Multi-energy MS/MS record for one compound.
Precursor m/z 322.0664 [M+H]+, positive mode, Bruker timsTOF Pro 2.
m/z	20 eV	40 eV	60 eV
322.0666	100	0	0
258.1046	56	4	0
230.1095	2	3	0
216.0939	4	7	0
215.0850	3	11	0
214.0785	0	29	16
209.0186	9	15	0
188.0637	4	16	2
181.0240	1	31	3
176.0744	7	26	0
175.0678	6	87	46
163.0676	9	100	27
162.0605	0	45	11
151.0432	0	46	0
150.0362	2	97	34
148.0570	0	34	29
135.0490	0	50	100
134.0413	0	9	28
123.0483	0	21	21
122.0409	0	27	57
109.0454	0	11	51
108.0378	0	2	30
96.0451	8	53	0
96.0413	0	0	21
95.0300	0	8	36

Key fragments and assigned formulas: 209.0186 C9H6FN2OS+; 181.0240 C8H6FN2S+; 163.0676 C9H8FN2+; 109.0454 C7H6F+; 95.0300 C6H4F+. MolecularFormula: C14H12FN3O3S. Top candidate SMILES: Cc1cc(CS(=O)(=O)c2nccn2-c2cccc(F)c2)no1.
